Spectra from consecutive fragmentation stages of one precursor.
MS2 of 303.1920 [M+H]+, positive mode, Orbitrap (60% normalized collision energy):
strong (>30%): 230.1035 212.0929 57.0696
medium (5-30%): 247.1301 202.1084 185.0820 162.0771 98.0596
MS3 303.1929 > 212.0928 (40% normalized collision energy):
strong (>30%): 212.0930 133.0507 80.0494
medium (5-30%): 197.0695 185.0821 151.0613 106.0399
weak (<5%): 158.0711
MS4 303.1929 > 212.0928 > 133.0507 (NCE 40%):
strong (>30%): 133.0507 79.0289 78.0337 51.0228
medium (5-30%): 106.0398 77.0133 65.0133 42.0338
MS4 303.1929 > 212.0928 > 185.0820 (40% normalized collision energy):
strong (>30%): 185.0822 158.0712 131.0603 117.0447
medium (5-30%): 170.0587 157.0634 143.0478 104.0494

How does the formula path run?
C15H23N6O+ -(C4H13NO)-> C11H10N5+ -(C5H5N)-> C6H5N4+
C15H23N6O+ -(C4H13NO)-> C11H10N5+ -(CHN)-> C10H9N4+
FORMULA: C15H22N6O
SMILES: Cn1ncc2c(N3CCC(C(=O)NC(C)(C)C)C3)ncnc21
